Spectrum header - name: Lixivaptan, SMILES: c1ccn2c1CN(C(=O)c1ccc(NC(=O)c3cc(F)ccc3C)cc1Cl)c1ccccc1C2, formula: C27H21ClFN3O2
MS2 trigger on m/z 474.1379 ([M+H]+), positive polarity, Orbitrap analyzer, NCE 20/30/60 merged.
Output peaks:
mass/charge;relative abundance
70.0650;0.05
109.0447;0.08
132.0444;0.14
137.0398;1.00
154.9895;0.06
281.1118;0.17
290.0386;0.56
